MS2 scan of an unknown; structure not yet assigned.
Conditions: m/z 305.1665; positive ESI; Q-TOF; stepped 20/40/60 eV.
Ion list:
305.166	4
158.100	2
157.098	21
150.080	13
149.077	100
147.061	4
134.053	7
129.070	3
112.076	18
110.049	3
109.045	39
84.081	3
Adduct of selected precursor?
[M+H]+
Write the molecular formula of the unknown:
C17H21FN2O2
Substructure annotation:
amide, lactam, benzene ring, aryl fluoride
Compound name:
N-[(1S)-6-fluoro-1,2,3,4-tetrahydronaphthalen-1-yl]-1-methyl-6-oxopiperidine-2-carboxamide
Output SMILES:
C(=O)(NC1CCCc2cc(F)ccc21)C1CCCC(=O)N1C
